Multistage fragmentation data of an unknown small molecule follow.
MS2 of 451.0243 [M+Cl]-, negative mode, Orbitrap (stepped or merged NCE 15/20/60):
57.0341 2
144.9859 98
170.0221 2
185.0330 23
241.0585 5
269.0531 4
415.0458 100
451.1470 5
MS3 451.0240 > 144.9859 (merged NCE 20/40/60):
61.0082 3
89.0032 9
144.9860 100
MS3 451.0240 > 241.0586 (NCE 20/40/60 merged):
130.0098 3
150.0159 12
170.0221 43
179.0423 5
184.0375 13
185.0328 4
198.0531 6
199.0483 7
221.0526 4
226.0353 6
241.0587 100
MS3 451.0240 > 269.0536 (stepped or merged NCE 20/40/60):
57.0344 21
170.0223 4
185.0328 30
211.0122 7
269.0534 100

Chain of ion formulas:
C18H13Cl2F4N2O3- -(C12H10ClF3N2O2)-> C6H3ClFO-
1. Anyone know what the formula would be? C18H13ClF4N2O3
2. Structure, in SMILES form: CC(O)(COc1ccc(Cl)c(F)c1)C(=O)Nc1ccc(C#N)c(C(F)(F)F)c1
3. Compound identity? S-23
